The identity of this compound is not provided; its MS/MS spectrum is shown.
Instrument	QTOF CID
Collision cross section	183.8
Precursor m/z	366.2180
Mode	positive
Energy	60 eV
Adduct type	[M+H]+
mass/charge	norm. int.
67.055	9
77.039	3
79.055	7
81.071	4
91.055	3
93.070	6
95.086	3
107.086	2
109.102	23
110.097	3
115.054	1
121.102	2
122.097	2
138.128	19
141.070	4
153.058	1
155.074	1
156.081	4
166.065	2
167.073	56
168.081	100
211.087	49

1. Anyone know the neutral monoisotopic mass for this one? 365.2103
2. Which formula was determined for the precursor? C22H28N3O2+
3. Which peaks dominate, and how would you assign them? 211.087 C13H11N2O+, 168.081 C12H10N+, 167.073 C12H9N+
4. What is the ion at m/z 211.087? C13H11N2O+
5. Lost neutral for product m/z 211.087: C9H17NO
6. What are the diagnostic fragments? 91.055 = benzyl/tropylium
7. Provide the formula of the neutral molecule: C22H27N3O2
8. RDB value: 11
9. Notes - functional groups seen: alcohol; urea; benzene ring; pyridine; piperidine
10. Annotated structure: O=C(NCc1cccc(-c2ccccn2)c1)N1CCC2(O)CCCCC2C1
